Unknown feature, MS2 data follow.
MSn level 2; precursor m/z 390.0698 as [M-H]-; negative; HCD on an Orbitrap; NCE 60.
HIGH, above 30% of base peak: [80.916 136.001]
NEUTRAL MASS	391.0773
PRECURSOR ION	C16H16N5O3S2-
FORMULA	C16H17N5O3S2
RDBE	11
GROUPS	amide, methoxy, thioether, benzene ring
SMILES	COc1ccccc1-c1noc(CCCC(=O)Nc2nnc(SC)s2)n1
